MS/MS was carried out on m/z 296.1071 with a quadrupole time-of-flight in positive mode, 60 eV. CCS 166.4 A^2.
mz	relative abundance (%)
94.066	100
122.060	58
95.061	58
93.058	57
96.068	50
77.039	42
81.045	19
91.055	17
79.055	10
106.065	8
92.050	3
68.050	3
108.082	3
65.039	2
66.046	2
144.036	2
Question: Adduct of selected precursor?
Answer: [M+H]+
Question: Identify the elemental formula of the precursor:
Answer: C13H18N3O3S+
Question: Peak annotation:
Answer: 122.060 C7H8NO+, 95.061 C5H7N2+, 94.066 C6H8N+
Question: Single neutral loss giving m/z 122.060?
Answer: C6H10N2O2S
Question: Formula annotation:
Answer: C13H17N3O3S
Question: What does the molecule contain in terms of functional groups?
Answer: methoxy; aniline nitrogen; sulfonamide; benzene ring; pyrazole
Question: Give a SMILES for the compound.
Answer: COc1ccc(C)cc1NS(=O)(=O)c1cn(C)nc1C
